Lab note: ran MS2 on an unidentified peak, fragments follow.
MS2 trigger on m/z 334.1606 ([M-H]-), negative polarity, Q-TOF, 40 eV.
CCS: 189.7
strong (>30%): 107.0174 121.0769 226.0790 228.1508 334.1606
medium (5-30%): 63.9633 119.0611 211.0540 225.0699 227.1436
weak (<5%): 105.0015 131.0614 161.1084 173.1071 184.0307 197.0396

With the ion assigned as [M-H]-, the free molecule has mass 334.1606 + 1.0073 = 335.1679.
Considering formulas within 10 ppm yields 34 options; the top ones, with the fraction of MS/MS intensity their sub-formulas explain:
C15H19F2N7 +2.6 ppm, 96%
C17H25N3O2S +3.4 ppm, 99%
C10H22FN9OS +8.0 ppm, 94%
For C17H25N3O2S, m/z 63.9633 corresponds to O2S-; C15H19F2N7 offers no such fragment.
The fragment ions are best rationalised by C17H25N3O2S (delta +3.4 ppm, RDBE 7).
Fragment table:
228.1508 C14H18N3-, loss of C3H6O2S
226.0790 C10H14N2O2S-, loss of C7H10N
225.0699 C10H13N2O2S-, loss of C7H11N
121.0769 C7H9N2-, loss of C10H15NO2S
107.0174 C3H7O2S-, loss of C14H17N3
Matched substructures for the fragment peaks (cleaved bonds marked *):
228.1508 *Nc1cccc(NC2CCCC(C#N)C2)c1C
226.0790 *Nc1cccc(NS(=O)(=O)CCC)c1C
225.0699 *Nc1cccc(NS(=O)(=O)CCC)c1C
121.0769 *NC1CCCC(C#N)C1
Output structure CCCS(=O)(=O)Nc1cccc(NC2CCCC(C#N)C2)c1C, formula C17H25N3O2S.
